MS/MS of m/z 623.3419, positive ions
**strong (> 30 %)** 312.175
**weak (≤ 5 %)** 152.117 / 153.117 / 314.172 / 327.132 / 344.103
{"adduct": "[2M+H]+", "formula": "C15H25N3O2S", "fragments": "152.117 C8H14N3+", "groups": "sulfonamide; piperidine; pyrazole", "smiles": "CC1CC(C)(CS(=O)(=O)N2CCCC(c3ccn[nH]3)C2)C1", "instrument": "Bruker timsTOF Pro 2", "collision_energy": "20 eV", "ccs": "243.4"}
